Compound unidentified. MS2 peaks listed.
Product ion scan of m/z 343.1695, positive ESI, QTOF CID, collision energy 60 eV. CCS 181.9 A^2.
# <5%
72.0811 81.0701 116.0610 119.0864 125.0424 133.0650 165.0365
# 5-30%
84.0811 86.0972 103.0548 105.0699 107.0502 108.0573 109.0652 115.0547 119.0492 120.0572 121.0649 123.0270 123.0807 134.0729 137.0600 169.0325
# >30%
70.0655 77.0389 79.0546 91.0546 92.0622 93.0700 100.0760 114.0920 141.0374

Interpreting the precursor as [M+H]+ gives M = 343.1695 - 1.0073, i.e. 342.1622 Da.
Mass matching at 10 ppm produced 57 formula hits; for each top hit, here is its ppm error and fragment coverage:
C15H24FN4O2P +0.4 ppm, 88%
C14H20F2N6O2 +1.9 ppm, 88%
C16H26N2O4S +2.6 ppm, 99%
C14H23FN6OS -4.6 ppm, 96%
C17H19FN6O +5.2 ppm, 87%
Of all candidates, C16H26N2O4S explains the product ions best (+2.6 ppm, RDBE 5).
Here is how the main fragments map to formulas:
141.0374 C7H9OS+, loss of C9H18N2O3
114.0920 C6H12NO+, loss of C10H15NO3S
100.0760 C5H10NO+, loss of C11H17NO3S; methylene-morpholinium
92.0622 C7H8+, loss of C9H19N2O4S
91.0546 C7H7+, loss of C9H20N2O4S
79.0546 C6H7+, loss of C10H20N2O4S
77.0389 C6H5+, loss of C10H22N2O4S; phenyl
Observed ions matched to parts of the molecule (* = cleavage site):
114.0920 *CCN1CCOCC1
100.0760 *CN1CCOCC1
The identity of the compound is CCOc1cc(C)c(C)cc1S(=O)(=O)NCCN1CCOCC1, formula C16H26N2O4S.
